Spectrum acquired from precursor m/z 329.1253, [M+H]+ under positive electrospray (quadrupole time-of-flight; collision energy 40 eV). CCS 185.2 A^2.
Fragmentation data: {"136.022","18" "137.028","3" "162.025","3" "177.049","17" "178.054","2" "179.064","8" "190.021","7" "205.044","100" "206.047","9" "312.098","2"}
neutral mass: 328.1169
precursor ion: C14H19F2N4OS+
formula: C14H18F2N4OS
rdbe: 7
smiles: Cc1nc(-c2cc(C(=O)NC(CCN)C(F)F)n(C)c2)cs1
